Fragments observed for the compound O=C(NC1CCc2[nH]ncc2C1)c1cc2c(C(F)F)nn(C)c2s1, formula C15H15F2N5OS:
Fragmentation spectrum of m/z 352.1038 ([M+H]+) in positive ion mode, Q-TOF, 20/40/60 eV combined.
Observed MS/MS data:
77.0393  0.06
80.0502  0.04
81.0454  0.04
94.0656  0.17 C6H8N+
121.0765  0.56 C7H9N2+
145.9873  0.03
169.0234  0.03 C7H6FN2S+
187.0141  0.03 C7H5F2N2S+
212.0293  0.10 C8H7FN3OS+
215.0092  1.00 C8H5F2N2OS+
332.0985  0.33 C15H15FN5OS+
352.1048  0.33 C15H16F2N5OS+
Ion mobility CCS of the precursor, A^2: 191.5
